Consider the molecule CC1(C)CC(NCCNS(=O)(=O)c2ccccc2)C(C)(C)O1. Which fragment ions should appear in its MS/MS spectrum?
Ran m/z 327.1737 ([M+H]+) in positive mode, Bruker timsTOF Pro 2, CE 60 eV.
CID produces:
strong (>30%): 77.0389 [C6H5+]
medium (5-30%): 84.0809 [C5H10N+] 141.0014 [C6H5O2S+]
weak (<5%): 70.0655 [C4H8N+] 82.0652 [C5H8N+] 96.0685 97.0765 111.0924 [C6H11N2+]
Ion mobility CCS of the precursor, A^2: 177.7
